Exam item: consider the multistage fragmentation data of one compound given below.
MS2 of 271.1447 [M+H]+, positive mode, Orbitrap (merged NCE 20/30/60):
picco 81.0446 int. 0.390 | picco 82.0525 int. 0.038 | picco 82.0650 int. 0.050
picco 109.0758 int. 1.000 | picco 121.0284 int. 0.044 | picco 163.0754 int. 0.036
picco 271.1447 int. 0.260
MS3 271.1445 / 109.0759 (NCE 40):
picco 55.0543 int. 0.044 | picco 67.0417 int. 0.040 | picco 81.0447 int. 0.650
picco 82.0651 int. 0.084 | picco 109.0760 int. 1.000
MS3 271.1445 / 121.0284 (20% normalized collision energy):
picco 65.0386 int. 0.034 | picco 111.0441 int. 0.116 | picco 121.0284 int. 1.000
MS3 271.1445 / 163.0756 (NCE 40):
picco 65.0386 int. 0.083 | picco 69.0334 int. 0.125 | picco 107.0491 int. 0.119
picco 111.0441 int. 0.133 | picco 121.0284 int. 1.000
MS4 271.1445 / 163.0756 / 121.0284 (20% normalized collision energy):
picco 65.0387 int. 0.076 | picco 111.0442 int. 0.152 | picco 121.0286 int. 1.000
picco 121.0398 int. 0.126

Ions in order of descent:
C16H19N2O2+, minus C10H10O2 gives C6H9N2+
C16H19N2O2+, minus C9H14N2 gives C7H5O2+
C16H19N2O2+, minus C6H8N2 gives C10H11O2+, minus C3H6 gives C7H5O2+
Question: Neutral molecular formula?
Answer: C16H18N2O2
Question: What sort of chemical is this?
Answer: Carbonyl compounds
Question: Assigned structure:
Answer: O=C(c1ccc(OCCCc2cnc[nH]2)cc1)C1CC1
Question: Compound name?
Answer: ciproxifan
